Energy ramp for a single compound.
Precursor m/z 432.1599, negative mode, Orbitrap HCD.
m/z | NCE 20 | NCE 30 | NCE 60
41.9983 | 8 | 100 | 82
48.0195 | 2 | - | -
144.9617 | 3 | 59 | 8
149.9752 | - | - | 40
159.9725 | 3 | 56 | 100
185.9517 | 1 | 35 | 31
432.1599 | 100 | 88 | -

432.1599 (C23H28Cl2N3O-) is most intense at low collision energy but is overtaken by 159.9725 (C6H4Cl2N-) at high collision energy.
Precursor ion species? [M-H]-. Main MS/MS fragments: 185.9517 C7H2Cl2NO-; 159.9725 C6H4Cl2N-; 149.9752 C7HClNO-; 144.9617 C6H3Cl2-; 41.9983 CNO-. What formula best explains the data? C23H29Cl2N3O. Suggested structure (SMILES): CCCCN1CCC(N(Cc2ccccc2)C(=O)Nc2ccc(Cl)c(Cl)c2)CC1. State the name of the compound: NAcM-OPT.
